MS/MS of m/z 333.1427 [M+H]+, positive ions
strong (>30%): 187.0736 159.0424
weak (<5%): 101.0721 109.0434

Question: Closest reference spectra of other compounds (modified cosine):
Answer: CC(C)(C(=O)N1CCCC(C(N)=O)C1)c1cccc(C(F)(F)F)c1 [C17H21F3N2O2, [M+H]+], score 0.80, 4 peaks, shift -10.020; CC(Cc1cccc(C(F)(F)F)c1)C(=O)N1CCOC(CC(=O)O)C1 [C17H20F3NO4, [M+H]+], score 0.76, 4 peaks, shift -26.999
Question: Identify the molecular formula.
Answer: C15H19F3N2O3
Question: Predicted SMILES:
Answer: CC(C)(C(=O)NCC(=O)NCCO)c1cccc(C(F)(F)F)c1
Question: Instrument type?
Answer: Bruker timsTOF Pro 2
Question: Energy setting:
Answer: 40 eV
Question: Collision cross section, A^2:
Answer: 177.6
